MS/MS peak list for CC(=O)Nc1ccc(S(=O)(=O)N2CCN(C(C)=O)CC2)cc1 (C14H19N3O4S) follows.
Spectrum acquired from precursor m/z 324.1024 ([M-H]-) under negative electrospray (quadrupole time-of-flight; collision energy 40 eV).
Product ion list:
**intense (>30%)** 133.053
**moderate (5-30%)** 118.030, 134.025, 149.048
**faint (<5%)** 91.043, 197.015, 324.103
CCS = 178.1
